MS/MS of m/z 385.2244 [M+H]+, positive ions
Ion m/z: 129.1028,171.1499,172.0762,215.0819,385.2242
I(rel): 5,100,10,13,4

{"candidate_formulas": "C19H33N2O4P (-1.7 ppm), C21H28N4O3 (+2.6 ppm), C17H33FO8 (+3.1 ppm), C16H34FN2O5P (-4.7 ppm), C21H33FO3S (+9.6 ppm); 57 CHNOPSFCl formulas within 10 ppm", "formula": "C21H28N4O3", "fragments": "215.0819 C12H11N2O2+; 172.0762 C11H10NO+; 171.1499 C9H19N2O+", "smiles": "CC1CC(N2CCOCC2)CN1C(=O)NCc1cc2ccccc2n(C)c1=O", "instrument": "Bruker timsTOF Pro 2", "collision_energy": "20 eV", "ccs": "200.2"}
